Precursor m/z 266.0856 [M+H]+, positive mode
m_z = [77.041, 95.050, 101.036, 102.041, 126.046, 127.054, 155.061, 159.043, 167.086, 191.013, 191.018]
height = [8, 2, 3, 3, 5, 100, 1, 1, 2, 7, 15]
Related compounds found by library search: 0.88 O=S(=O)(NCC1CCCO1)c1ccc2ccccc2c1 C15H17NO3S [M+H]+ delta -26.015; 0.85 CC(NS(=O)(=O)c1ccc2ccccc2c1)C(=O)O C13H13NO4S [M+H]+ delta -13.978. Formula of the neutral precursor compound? C13H15NO3S. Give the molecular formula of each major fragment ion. 191.018 C10H7O2S+, 127.054 C10H7+, 126.046 C10H6+. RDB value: 7. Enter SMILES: CC(O)CNS(=O)(=O)c1ccc2ccccc2c1. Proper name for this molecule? N-(2-hydroxypropyl)naphthalene-2-sulfonamide. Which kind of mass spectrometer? Bruker timsTOF Pro 2. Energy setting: 20/40/60 eV combined. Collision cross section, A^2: 159.0.
